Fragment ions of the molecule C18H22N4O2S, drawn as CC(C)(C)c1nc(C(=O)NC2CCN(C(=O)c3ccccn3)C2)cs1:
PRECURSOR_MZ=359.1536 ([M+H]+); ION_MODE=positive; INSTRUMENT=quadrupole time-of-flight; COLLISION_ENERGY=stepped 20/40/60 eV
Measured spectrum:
**above 30% of base peak** 78.034	168.048	359.154
**5-30%** 106.029	135.056	157.076	175.087	208.091	237.106
**below 5%** 70.066	111.986	170.045	236.122
CCS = 191.0
